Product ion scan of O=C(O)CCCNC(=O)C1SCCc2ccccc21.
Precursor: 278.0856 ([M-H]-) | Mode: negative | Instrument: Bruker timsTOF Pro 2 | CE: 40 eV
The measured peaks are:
strong (>30%): 102.0560 149.0426
medium (5-30%): 84.0451 115.0554 146.0179 147.0273
CCS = 242.8
